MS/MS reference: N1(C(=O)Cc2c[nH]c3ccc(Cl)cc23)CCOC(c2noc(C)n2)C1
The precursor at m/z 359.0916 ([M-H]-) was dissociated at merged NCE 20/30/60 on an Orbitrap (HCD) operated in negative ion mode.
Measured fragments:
faint, below 5%:
126.0666, 180.0214, 317.0804
moderate, 5-30%:
41.0140, 190.0058, 275.0585
intense, above 30% of base peak:
83.0245, 359.0911
